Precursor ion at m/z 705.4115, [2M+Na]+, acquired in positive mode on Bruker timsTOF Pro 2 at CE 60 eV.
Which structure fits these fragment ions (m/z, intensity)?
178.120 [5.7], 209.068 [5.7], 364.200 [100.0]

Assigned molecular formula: C20H27N3O2. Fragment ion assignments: 364.200 C20H27N3NaO2+; 209.068 C11H10N2NaO+; 178.120 C9H17NNaO+. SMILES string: O=C(NCCc1cccc2[nH]ccc12)N1CCC(C2CCCO2)CC1.
